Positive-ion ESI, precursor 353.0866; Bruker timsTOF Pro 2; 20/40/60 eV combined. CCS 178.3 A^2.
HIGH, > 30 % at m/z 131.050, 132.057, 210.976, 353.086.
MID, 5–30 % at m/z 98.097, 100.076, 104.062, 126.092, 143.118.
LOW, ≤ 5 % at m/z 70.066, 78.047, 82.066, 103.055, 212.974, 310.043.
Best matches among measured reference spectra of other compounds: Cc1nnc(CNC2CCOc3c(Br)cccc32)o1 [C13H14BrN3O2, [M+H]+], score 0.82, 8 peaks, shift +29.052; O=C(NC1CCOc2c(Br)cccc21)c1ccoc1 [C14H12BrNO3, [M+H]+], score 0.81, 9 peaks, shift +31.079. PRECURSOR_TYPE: [M+H]+. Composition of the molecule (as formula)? C16H21BrN2O2. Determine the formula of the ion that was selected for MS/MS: C16H22BrN2O2+. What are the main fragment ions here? 210.976 C9H8BrO+; 143.118 C7H15N2O+; 132.057 C9H8O+; 131.050 C9H7O+; 126.092 C7H12NO+; 104.062 C8H8+; 100.076 C5H10NO+; 98.097 C6H12N+. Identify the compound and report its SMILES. c1cc2c(cc1Br)C(NC(=O)C1CCCNC1C)CCO2.
